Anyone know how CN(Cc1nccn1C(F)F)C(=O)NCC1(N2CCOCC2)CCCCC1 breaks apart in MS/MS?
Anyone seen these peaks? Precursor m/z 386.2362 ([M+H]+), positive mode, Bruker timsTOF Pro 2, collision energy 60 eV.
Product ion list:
1) 69.046/3 C3H5N2+
2) 81.045/3
3) 88.076/17 C4H10NO+
4) 95.087/5 C7H11+
5) 119.042/100 C4H5F2N2+
6) 131.042/18 C5H5F2N2+
